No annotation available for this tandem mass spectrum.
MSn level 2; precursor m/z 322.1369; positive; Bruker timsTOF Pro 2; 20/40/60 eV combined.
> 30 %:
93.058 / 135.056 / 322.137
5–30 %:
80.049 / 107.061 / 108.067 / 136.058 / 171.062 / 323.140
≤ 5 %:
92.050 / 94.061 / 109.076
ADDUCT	[M+H]+
NEUTRAL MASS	321.1289
FORMULA	C16H17F2N3O2
RDBE	9
SMILES	O=C(NCc1ccncc1)NCc1cccc(OCC(F)F)c1
